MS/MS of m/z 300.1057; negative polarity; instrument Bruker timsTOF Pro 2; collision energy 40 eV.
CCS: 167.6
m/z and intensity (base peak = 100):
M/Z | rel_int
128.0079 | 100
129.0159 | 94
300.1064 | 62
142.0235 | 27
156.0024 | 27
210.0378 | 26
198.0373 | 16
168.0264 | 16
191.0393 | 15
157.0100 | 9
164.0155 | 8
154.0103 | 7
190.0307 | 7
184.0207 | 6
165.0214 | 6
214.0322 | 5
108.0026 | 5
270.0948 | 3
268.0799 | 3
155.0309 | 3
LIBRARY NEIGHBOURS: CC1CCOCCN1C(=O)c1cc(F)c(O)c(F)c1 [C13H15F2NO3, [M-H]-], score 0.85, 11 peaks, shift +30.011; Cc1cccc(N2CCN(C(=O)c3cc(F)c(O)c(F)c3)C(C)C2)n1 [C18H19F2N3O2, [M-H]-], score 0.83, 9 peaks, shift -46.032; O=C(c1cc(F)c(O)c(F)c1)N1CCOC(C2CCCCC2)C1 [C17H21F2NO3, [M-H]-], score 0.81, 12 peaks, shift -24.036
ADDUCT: [M-H]-
CANDIDATE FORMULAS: C12H20ClN5S (+0.6 ppm), C14H17F2NO4 (+1.4 ppm), C10H22ClFN3O2P (+2.5 ppm), C9H20FN3O5S (+7.3 ppm); 38 CHNOPSFCl formulas within 10 ppm
FORMULA: C14H17F2NO4
PRECURSOR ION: C14H16F2NO4-
RDBE: 6
SMILES: COCCC1COCCN1C(=O)c1ccc(O)c(F)c1F
